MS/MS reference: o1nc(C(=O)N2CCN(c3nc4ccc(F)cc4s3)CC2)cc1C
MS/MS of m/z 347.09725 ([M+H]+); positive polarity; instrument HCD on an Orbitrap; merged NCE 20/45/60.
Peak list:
{347.09694 / 999 | 264.06059 / 38 | 238.08110 / 21 | 221.05463 / 34 | 195.03878 / 92 | 179.08157 / 41 | 169.02300 / 28 | 168.02772 / 36 | 154.01187 / 23 | 153.06566 / 75 | 110.02332 / 176 | 82.02838 / 518 | 54.03361 / 177}
